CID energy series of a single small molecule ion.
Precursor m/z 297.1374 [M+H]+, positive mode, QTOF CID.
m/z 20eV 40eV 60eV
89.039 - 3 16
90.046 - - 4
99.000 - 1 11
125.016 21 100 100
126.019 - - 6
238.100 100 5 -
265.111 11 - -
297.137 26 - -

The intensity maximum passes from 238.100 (C13H17ClNO+) at low energy to 125.016 (C7H6Cl+) at high energy.
Propose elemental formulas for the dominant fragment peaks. 265.111 C14H18ClN2O+, 238.100 C13H17ClNO+, 125.016 C7H6Cl+, 89.039 C7H5+. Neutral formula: C15H21ClN2O2. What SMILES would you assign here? CNC(=O)C1(COC)CCCN1Cc1ccc(Cl)cc1.
